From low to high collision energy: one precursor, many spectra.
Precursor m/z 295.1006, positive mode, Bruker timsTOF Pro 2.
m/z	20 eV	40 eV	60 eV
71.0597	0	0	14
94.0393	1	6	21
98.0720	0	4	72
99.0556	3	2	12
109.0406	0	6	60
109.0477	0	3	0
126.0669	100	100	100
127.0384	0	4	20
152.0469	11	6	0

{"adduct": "[M+H]+", "fragments": "152.0469 C6H6N3O2+, 98.0720 C4H8N3+, 94.0393 C4H4N3+", "formula": "C13H12F2N4O2", "smiles": "c1cn(C)c(=O)c(NC(=O)NCc2cc(F)ccc2F)n1"}
